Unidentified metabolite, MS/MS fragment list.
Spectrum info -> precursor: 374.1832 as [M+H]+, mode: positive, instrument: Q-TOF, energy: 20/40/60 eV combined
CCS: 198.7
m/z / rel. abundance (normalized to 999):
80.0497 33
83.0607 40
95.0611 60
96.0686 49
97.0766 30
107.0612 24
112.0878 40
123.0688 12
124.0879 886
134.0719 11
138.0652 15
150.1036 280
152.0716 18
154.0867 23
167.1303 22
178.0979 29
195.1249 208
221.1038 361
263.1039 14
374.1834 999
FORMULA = C18H23N5O4
SMILES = COc1ccc(NC(=O)NC2CCN(c3cc(C)nn3C)C2=O)cc1OC
